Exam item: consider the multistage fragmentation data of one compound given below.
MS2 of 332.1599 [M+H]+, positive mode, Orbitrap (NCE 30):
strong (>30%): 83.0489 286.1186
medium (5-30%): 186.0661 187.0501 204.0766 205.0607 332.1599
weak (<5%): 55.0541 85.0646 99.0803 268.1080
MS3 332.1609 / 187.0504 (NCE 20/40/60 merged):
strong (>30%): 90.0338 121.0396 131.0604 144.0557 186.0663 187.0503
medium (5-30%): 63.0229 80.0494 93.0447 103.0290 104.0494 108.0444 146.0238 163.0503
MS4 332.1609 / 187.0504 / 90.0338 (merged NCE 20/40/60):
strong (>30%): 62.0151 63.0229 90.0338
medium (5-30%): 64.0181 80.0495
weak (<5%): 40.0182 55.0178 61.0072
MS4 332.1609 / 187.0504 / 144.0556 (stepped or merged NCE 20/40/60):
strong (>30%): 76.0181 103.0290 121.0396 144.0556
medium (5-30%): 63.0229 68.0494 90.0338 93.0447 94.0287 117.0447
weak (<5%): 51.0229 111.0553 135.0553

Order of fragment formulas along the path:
C17H22N3O4+, minus C7H15NO2 gives C10H7N2O2+, minus C4H3NO2 gives C6H4N+
1. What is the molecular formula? C17H21N3O4
2. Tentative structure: c1(=O)cc(C)nc2c(C(=O)NC3CCOCC3OCC)cccn12
